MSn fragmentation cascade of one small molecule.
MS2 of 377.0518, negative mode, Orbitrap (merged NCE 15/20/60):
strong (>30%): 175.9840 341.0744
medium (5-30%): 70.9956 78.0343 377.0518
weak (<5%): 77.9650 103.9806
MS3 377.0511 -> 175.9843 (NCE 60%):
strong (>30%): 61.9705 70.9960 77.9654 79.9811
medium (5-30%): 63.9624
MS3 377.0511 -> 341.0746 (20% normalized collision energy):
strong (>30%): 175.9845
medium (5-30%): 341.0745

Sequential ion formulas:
C13H18ClN4O3S2- -(C8H12ClN3O)-> C5H6NO2S2-
C13H18ClN4O3S2- -(ClH)-> C13H17N4O3S2-
- PRECURSOR_TYPE: [M+Cl]-
- Which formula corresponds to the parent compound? C13H18N4O3S2
- Can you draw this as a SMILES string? Cc1cc(S(N)(=O)=O)sc1C(=O)NCCCn1ccnc1C
